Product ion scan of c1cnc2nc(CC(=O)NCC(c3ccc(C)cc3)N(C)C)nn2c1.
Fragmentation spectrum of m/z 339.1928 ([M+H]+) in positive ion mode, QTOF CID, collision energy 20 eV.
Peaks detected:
MAJOR [30-100%]: m/z 294.1358 [C16H16N5O+]
MODERATE [5-30%]: m/z 134.0967 [C9H12N+],161.0465 [C7H5N4O+],339.1930 [C18H23N6O+]
MINOR [0-5%]: m/z 276.1247 [C16H14N5+]
